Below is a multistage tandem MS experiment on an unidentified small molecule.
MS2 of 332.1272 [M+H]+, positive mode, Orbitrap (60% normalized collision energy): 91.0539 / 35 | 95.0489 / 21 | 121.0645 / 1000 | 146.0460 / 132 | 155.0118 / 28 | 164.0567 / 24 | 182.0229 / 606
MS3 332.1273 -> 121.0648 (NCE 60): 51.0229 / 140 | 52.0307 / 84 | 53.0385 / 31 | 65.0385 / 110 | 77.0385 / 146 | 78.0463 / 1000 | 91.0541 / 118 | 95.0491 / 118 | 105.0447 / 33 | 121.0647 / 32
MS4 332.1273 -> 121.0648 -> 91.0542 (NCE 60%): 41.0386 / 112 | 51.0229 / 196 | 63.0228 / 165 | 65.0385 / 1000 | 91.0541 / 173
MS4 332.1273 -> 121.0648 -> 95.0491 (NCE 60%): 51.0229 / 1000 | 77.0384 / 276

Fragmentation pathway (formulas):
C16H19ClN5O+ -(C8H10ClN5)-> C8H9O+ -(CH2O)-> C7H7+
C16H19ClN5O+ -(C8H10ClN5)-> C8H9O+ -(C2H2)-> C6H7O+
Based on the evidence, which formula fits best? C16H18ClN5O
SMILES: COc1ccc(CNc2nc(Cl)nc3c2ncn3C(C)C)cc1
